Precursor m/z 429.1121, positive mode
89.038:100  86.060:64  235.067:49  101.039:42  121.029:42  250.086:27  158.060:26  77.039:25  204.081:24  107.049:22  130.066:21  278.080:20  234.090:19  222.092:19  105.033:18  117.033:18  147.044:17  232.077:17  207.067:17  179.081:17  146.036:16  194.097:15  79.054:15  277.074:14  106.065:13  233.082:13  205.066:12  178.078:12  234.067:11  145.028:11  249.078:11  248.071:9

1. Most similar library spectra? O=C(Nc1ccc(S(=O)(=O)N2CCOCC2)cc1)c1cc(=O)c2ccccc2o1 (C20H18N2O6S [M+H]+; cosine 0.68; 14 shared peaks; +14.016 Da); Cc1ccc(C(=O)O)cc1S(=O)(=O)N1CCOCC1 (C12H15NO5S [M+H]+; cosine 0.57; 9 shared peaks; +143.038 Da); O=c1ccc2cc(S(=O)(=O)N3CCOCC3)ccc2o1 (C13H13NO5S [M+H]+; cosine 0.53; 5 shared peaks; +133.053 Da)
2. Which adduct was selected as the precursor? [M+H]+
3. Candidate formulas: C21H20N2O6S (+1.4 ppm), C14H17FN8O5S (+5.0 ppm), C22H21O7P (+5.5 ppm), C19H25ClF4S2 (+6.1 ppm); 274 CHNOPSFCl formulas within 10 ppm
4. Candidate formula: C21H20N2O6S
5. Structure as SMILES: Cc1ccc(NC(=O)c2cc(=O)c3ccccc3o2)cc1S(=O)(=O)N1CCOCC1
6. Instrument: Bruker timsTOF Pro 2
7. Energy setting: 60 eV
8. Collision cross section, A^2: 193.3
